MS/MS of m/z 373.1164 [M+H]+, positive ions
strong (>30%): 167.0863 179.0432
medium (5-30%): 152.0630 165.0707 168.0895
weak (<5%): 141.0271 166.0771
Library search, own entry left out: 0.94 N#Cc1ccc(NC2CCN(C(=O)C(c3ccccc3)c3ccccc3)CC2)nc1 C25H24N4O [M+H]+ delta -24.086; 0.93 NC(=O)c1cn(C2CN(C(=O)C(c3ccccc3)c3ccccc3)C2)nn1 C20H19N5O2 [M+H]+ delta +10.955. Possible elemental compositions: C20H15F3N2O2 (+1.5 ppm), C17H16F4N2O3 (-1.6 ppm), C14H25FO6S2 (+3.9 ppm), C14H20ClF3N2O4 (+7.4 ppm), C23H12N6 (-8.7 ppm); 134 CHNOPSFCl formulas within 10 ppm. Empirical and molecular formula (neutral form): C20H15F3N2O2. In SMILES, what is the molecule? O=C(Nc1cc(C(F)(F)F)c[nH]c1=O)C(c1ccccc1)c1ccccc1. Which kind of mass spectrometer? Bruker timsTOF Pro 2. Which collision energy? 40 eV. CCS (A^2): 185.2.
